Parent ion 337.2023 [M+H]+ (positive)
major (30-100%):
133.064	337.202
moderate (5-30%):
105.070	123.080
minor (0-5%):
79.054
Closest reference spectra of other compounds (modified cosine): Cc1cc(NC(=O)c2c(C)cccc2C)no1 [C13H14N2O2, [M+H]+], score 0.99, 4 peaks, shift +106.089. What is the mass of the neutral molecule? 336.1950. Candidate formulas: C20H24N4O (0.0 ppm), C12H26ClFN8 (-0.8 ppm), C20H32S2 (+1.4 ppm), C12H28N6O3S (+2.0 ppm); 14 CHNOPSFCl formulas within 5 ppm. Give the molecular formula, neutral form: C20H24N4O. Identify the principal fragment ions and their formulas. 133.064 C9H9O+, 105.070 C8H9+. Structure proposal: Cc1ccc(C(=O)N2CCN(c3ccc(C4CC4)nn3)CC2)c(C)c1. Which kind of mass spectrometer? Orbitrap ID-X. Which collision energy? merged NCE 20/30/60.
